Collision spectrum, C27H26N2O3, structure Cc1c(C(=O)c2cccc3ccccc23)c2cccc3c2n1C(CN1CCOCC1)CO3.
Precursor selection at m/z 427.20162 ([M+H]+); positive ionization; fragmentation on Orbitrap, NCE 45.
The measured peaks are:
100.07577   112 C5H10NO+
145.06500   52
155.04933   1000 C11H7O+
